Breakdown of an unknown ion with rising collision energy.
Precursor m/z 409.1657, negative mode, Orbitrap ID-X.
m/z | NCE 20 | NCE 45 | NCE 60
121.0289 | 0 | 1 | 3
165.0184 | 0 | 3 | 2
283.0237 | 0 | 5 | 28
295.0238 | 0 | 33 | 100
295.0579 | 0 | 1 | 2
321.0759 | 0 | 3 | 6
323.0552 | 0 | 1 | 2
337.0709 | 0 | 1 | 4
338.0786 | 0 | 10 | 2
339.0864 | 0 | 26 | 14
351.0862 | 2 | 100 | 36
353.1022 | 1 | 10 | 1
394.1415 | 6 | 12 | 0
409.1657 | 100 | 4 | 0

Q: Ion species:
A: [M-H]-
Q: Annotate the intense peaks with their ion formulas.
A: 394.1415 C23H22O6-; 351.0862 C20H15O6-; 339.0864 C19H15O6-; 283.0237 C15H7O6-
Q: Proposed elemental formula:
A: C24H26O6
Q: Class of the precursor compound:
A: Benzopyrans
Q: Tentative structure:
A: COc1c(O)cc2oc3cc(O)c4c(c3c(=O)c2c1CC=C(C)C)OC(C)(C)CC4
Q: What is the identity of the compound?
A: 1-Isomangostin
